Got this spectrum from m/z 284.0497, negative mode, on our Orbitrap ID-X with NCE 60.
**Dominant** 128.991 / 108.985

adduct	[M-H]-
neutral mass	285.0568
formula	C13H13ClFNO3
smiles	O=C(O)C1CCCN(C(=O)c2c(F)cccc2Cl)C1
